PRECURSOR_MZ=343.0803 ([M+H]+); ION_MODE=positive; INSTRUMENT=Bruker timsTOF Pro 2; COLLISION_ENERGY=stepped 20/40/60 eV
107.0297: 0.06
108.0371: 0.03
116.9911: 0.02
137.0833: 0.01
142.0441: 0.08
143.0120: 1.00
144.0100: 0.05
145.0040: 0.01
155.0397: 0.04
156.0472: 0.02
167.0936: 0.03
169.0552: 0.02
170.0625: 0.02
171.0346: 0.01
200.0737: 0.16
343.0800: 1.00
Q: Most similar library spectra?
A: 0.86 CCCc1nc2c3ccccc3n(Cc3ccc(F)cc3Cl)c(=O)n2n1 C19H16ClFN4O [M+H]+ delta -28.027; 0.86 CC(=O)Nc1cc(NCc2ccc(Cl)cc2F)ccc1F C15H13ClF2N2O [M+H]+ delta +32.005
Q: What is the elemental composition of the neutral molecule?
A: C14H16ClFN4OS
Q: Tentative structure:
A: Cn1c(SCc2c(F)cccc2Cl)nnc1N1CCOCC1
Q: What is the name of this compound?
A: 4-(5-{[(2-chloro-6-fluorophenyl)methyl]sulfanyl}-4-methyl-4H-1,2,4-triazol-3-yl)morpholine
